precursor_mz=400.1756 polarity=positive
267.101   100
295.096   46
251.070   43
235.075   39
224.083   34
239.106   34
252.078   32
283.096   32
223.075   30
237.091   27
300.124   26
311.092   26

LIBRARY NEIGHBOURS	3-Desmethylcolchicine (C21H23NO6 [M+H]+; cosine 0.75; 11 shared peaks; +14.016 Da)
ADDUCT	[M+H]+
FORMULA	C22H25NO6
FRAGMENTS	295.096 C18H15O4+; 283.096 C17H15O4+; 267.101 C17H15O3+; 252.078 C16H12O3+; 251.070 C16H11O3+; 239.106 C16H15O2+; 235.075 C16H11O2+; 224.083 C15H12O2+
CLASS	Hydrocarbon derivatives / Tropones
NP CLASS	Alkaloids > Tyrosine alkaloids > Phenethylisoquinoline alkaloids
GROUPS	amide; methoxy; benzene ring
NAME	colchicine
SMILES	COc1cc2c(c(OC)c1OC)-c1ccc(OC)c(=O)cc1C(NC(C)=O)CC2
INSTRUMENT	Orbitrap ID-X
COLLISION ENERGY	NCE 60
